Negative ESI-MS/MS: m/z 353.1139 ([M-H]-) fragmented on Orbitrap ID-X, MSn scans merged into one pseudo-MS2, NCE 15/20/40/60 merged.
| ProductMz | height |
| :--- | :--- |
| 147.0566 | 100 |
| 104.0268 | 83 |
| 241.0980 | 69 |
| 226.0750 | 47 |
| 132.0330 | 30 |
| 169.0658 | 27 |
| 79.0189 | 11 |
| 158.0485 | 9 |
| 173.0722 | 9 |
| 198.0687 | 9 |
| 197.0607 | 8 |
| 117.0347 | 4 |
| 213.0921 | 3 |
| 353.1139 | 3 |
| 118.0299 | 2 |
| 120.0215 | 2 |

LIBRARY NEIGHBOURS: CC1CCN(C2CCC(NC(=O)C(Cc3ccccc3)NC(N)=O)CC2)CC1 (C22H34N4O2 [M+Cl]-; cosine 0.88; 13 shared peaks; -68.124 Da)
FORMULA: C19H18N2O5
SMILES: COc1ccc(C2=NN(C(=O)C3CC3C(=O)O)C(c3ccco3)C2)cc1
